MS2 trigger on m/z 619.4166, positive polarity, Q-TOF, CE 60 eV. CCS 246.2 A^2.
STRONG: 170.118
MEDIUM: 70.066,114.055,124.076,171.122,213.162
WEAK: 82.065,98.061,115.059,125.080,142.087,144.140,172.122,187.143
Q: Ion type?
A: [2M+H]+
Q: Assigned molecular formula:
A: C16H27N3O3
Q: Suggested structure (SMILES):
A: Cc1noc(C)c1C(C)NC(=O)N1CCC(OCC(C)C)C1
Q: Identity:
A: N-[1-(3,5-dimethyl-1,2-oxazol-4-yl)ethyl]-3-(2-methylpropoxy)pyrrolidine-1-carboxamide
